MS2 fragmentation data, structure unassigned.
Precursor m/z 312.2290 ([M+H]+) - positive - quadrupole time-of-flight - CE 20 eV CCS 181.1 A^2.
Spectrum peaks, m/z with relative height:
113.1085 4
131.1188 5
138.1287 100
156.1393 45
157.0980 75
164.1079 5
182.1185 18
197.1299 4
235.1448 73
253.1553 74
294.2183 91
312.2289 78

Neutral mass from [M+H]+: 312.2290 - 1.0073 = 311.2217 Da.
Mass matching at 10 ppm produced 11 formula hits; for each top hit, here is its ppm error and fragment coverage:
C9H29N9OS +0.5 ppm, 79%
C16H29N3O3 +2.7 ppm, 85%
C10H30N7O2P +6.0 ppm, 59%
Most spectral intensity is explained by C16H29N3O3; it sits at +2.7 ppm with RDBE 4.
Fragments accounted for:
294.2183 C16H28N3O2+, loss of water (H2O)
253.1553 C13H21N2O3+, loss of C3H9N
235.1448 C13H19N2O2+, loss of C3H11NO
157.0980 C7H13N2O2+, loss of C9H17NO
138.1287 C9H16N+, loss of C7H14N2O3
Fragment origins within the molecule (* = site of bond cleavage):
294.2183 *C12CCCCC1CN(C(=O)NCCC(=O)NCCC)CC2
253.1553 *C(=O)CCNC(=O)N1CCC2(O)CCCCC2C1
235.1448 *C(=O)CCNC(=O)N1CCC2(*)CCCCC2C1
157.0980 *C(=O)NCCC(=O)NCCC
The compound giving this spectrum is 3-[(4a-hydroxy-decahydroisoquinoline-2-carbonyl)amino]-N-propylpropanamide, C16H29N3O3, SMILES CCCNC(=O)CCNC(=O)N1CCC2(O)CCCCC2C1.
